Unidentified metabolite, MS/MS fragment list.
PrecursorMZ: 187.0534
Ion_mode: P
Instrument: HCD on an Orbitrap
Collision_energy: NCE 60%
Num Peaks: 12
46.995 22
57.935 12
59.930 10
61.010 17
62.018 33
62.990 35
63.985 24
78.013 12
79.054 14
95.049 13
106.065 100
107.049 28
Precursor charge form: [M+H]+
Elemental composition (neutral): C7H10N2O2S
SMILES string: NCc1ccc(S(N)(=O)=O)cc1
What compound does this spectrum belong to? mafenide
